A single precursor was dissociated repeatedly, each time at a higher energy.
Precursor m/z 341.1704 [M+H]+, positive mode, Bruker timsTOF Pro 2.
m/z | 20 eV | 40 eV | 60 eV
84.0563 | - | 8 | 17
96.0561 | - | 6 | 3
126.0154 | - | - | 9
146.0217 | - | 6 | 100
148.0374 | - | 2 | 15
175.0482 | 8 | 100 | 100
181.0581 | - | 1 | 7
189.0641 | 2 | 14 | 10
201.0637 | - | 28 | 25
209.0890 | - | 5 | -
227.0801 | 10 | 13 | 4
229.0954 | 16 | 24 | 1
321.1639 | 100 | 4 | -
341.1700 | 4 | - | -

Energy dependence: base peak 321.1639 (C15H19F2N6+) at low CE -> 175.0482 (C7H6F3N2+) at high CE.
{"formula": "C15H19F3N6", "smiles": "Cn1nncc1CNC1CCN(c2ccc(C(F)(F)F)cn2)CC1", "name": "N-[(1-methyl-1H-1,2,3-triazol-5-yl)methyl]-1-[5-(trifluoromethyl)pyridin-2-yl]piperidin-4-amine"}
